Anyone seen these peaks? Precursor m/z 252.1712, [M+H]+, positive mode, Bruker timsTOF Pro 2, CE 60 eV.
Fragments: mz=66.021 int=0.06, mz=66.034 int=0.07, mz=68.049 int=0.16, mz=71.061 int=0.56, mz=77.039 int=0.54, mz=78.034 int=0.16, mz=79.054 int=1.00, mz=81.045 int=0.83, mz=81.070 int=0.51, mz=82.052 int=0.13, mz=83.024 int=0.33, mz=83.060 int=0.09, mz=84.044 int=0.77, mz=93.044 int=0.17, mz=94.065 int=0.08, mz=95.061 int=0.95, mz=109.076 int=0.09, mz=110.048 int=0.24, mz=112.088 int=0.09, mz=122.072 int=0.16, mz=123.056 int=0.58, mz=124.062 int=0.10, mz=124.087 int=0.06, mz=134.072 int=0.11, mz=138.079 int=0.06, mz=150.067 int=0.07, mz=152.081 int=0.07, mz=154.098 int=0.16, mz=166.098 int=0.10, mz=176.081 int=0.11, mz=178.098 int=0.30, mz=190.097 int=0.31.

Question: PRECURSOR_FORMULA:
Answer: C13H22N3O2+
Question: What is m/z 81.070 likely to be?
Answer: C6H9+
Question: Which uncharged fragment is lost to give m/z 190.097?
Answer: C3H10O
Question: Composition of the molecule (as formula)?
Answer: C13H21N3O2
Question: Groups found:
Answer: alcohol, methoxy, pyrimidine
Question: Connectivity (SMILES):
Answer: c1(OC)cc(C)nc(N(C)C2CCCCC2O)n1
